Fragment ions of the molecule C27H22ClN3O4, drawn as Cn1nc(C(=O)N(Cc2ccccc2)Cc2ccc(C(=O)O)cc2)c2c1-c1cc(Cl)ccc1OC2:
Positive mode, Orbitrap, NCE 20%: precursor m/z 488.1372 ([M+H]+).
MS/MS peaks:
large:
488.136 [C27H23ClN3O4+], 325.074, 249.042 [C12H10ClN2O2+]
medium:
369.063, 311.095, 222.092 [C15H12NO+], 91.054 [C7H7+]
small:
164.070 [C9H10NO2+], 146.060 [C9H8NO+], 135.044 [C8H7O2+]
